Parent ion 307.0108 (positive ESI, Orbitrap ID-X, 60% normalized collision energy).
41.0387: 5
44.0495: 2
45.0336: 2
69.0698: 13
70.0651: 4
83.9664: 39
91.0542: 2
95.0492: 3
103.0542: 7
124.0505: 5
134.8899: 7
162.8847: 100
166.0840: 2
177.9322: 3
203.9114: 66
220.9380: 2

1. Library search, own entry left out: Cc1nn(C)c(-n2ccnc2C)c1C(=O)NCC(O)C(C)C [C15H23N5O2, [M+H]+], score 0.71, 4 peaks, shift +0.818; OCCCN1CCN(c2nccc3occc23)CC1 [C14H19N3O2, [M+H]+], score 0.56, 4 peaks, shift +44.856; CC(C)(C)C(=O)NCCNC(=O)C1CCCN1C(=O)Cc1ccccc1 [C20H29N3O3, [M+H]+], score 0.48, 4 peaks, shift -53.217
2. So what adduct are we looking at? [M+H]+
3. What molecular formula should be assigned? C10H15BrN2O2S
4. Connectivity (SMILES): Cc1nsc(Br)c1C(=O)NC(C)CC(C)O
